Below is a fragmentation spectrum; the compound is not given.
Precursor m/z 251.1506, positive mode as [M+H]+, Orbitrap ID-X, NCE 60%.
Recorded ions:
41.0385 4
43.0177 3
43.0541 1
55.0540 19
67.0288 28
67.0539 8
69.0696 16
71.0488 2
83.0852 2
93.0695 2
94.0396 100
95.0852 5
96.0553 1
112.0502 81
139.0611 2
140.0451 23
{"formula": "C12H18N4O2", "groups": "amide; aniline nitrogen", "smiles": "CCC1(NC(=O)c2nccnc2N)CCOCC1"}
